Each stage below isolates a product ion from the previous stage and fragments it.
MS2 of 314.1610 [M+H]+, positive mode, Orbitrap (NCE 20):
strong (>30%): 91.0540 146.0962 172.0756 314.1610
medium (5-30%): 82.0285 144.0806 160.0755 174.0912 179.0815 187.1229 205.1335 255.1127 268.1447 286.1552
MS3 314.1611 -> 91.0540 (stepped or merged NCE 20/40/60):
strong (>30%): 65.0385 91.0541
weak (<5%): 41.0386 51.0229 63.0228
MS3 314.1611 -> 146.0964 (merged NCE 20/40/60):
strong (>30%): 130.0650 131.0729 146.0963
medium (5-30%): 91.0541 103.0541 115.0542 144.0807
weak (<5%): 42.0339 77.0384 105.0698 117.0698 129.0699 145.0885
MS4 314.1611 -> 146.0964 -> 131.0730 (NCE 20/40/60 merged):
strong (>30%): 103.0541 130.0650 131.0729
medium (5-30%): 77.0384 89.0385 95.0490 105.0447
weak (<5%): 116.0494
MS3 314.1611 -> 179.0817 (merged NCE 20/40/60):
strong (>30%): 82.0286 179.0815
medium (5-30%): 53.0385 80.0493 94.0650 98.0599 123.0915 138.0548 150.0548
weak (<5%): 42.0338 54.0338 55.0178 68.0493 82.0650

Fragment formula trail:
C16H20N5O2+ -(C9H13N5O2)-> C7H7+
C16H20N5O2+ -(C6H8N4O2)-> C10H12N+ -(CH3)-> C9H9N+
1. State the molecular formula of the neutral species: C16H19N5O2
2. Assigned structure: Cn1cc(C(=O)NCC2CC(=O)N(Cc3ccccc3)C2)nn1
